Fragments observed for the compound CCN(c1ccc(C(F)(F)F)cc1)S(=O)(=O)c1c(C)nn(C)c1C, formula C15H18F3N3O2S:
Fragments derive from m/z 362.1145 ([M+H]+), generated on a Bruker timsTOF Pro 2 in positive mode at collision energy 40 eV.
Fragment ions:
Major: 110.084. Moderate: 109.077	125.071	173.039	174.053. Minor: 94.065	188.069	189.076.
